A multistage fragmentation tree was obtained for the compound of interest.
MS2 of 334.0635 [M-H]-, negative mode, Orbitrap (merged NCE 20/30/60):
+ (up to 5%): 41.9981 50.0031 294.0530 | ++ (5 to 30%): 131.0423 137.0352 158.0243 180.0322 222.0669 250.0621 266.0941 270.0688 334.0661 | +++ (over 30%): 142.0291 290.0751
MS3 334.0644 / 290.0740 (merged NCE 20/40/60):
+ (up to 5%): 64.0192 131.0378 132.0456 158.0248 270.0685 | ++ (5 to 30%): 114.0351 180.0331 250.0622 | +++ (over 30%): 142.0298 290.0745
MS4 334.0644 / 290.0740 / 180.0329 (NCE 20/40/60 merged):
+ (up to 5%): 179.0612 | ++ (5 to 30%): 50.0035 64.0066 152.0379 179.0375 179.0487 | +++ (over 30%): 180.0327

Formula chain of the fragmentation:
C15H10F2N3O4-, minus CO2 gives C14H10F2N3O2-
Formula: C15H11F2N3O4
Smiles: Cn1ncc(C(=O)Nc2ccc3oc(C(=O)O)cc3c2)c1C(F)F
Name: 5-[5-(difluoromethyl)-1-methyl-1H-pyrazole-4-amido]-1-benzofuran-2-carboxylic acid
